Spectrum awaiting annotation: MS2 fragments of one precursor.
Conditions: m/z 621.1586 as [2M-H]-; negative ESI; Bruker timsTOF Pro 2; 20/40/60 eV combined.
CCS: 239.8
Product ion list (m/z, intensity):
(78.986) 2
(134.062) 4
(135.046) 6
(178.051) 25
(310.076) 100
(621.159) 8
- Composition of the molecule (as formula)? C14H17NO5S
- Predicted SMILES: CC1(NC(=O)Cc2cccc(C(=O)O)c2)CCS(=O)(=O)C1
